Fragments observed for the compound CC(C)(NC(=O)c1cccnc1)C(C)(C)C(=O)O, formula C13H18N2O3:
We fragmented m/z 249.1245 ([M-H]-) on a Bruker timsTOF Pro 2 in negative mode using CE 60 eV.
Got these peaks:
78.035|100[C5H4N-] 87.046|19[C4H7O2-] 121.040|7[C6H5N2O-] 122.038|4
